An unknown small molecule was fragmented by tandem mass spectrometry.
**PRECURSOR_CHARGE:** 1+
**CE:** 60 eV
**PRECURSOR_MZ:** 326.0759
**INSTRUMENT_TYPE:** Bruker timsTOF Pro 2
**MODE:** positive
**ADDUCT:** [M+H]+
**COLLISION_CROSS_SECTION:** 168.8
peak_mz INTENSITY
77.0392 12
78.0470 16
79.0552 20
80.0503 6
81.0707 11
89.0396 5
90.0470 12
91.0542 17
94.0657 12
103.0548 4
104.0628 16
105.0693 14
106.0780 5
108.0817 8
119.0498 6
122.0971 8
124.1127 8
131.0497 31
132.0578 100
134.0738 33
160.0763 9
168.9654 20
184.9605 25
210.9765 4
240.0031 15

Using [M+H]+, the arithmetic 326.0759 - 1.0073 gives 325.0686 Da for M.
Elemental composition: C15H20BrNO2, +2.7 ppm, RDBE 6.
Top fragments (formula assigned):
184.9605 C7H6BrO+, loss of C8H15NO
168.9654 C7H6Br+, loss of C8H15NO2
134.0738 C9H10O+, loss of C6H11BrNO
132.0578 C9H8O+, loss of C6H13BrNO
131.0497 C9H7O+, loss of C6H14BrNO
91.0542 C7H7+, loss of C8H14BrNO2; benzyl/tropylium
79.0552 C6H7+, loss of C9H14BrNO2
Substructures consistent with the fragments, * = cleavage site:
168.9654 *Cc1ccc(Br)cc1*
79.0552 *CCC1(*)CCC1
All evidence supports C15H20BrNO2 with the connectivity OC1(CCN2CCOc3cc(Br)ccc3C2)CCC1.
